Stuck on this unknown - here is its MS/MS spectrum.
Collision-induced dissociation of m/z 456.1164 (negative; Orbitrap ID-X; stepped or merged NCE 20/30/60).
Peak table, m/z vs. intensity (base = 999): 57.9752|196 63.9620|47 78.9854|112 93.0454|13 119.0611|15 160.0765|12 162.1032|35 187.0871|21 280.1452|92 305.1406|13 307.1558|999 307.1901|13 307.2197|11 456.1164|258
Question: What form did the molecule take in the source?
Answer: [M-H]-
Question: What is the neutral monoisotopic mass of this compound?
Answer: 457.1242
Question: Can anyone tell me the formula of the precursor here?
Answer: C21H22N5O3S2-
Question: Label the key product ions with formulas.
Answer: 162.1032 C9H12N3-; 78.9854 CH3O2S-; 63.9620 O2S-; 57.9752 CNS-
Question: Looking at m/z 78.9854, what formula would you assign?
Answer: CH3O2S-
Question: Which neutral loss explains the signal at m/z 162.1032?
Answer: C12H10N2O3S2
Question: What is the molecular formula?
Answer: C21H23N5O3S2
Question: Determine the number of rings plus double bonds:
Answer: 13
Question: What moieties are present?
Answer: amide, aniline nitrogen, thioether, benzene ring, pyridine, piperazine
Question: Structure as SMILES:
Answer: C1CN(C(=O)c2ccc(NC3=NC4CS(=O)(=O)CC4S3)cc2)CCN1c1ccccn1
